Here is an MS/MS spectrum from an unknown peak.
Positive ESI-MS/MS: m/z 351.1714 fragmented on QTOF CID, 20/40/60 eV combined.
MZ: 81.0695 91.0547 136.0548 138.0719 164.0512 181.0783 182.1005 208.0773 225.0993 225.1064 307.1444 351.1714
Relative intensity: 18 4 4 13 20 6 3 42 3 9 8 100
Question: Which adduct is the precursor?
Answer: [M+H]+
Question: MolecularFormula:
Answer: C18H23FN2O4
Question: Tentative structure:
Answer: O=C(NC1CCC(C(=O)O)CC1)c1ccc(N2CCOCC2)c(F)c1
